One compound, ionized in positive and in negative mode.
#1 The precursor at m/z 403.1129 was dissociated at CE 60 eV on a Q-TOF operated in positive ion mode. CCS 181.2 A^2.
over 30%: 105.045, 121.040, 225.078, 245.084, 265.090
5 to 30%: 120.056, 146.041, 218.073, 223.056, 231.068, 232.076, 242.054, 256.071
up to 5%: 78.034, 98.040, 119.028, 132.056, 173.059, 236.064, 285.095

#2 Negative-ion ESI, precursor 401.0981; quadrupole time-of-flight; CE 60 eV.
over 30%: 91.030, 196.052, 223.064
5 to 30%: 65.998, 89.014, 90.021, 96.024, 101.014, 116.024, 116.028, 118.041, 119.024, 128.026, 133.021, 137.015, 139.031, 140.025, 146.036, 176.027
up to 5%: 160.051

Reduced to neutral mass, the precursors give 402.1056 from 403.1129 as [M+H]+, 402.1054 from 401.0981 as [M-H]-.
Formula	C18H13F3N6O2
Fragments	from the [M+H]+ precursor, 242.054 C10H7F3N3O+; 225.078 C12H9N4O+; 146.041 C6H6F2NO+; 121.040 C6H5N2O+; 105.045 C6H5N2+
Smiles	N#Cc1ccc(C(=O)N2CCC(c3nc(-c4cccnc4)no3)(C(F)(F)F)C2)[nH]1
